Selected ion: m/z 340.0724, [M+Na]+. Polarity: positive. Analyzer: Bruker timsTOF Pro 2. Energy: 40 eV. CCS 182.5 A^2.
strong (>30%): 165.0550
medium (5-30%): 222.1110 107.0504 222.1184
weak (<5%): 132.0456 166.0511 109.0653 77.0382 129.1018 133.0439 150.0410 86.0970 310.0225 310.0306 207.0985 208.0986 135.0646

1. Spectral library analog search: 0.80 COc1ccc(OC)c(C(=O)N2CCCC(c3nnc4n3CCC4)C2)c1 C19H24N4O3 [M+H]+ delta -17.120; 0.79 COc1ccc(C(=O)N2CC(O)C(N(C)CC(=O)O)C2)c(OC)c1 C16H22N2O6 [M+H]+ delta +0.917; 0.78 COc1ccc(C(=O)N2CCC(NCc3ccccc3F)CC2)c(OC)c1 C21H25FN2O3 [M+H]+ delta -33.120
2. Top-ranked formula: C15H15N3O3S
3. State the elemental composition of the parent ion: C15H15N3NaO3S+
4. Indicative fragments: 77.0382 = phenyl
5. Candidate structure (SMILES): COc1ccc(OC)c(C(=O)NCc2cn3ccsc3n2)c1
